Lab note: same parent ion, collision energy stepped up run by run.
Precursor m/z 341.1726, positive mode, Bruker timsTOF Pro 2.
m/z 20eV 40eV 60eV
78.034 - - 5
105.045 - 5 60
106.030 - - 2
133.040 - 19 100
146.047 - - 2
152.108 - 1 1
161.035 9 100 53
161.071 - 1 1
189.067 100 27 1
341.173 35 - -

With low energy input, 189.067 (C10H9N2O2+) is the prominent product ion; with high energy input, 133.040 (C7H5N2O+) is.
- In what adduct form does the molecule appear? [M+H]+
- State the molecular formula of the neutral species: C17H20N6O2
- Tentative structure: CCOc1nc2cc(C(=O)NCc3ccnc(N(C)C)n3)ccc2[nH]1
